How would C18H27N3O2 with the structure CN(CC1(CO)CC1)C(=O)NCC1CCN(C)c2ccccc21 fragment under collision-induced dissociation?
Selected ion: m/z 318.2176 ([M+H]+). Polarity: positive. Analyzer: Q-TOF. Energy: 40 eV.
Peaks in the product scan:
   peak_mz    rel_int      label
   203.118        660 C12H15N2O+
   160.112       1000   C11H14N+
   145.089        138   C10H11N+
   144.081        144   C10H10N+
   132.081        338    C9H10N+
   120.081        144    C8H10N+
   118.066        164     C8H8N+
    98.097        142    C6H12N+
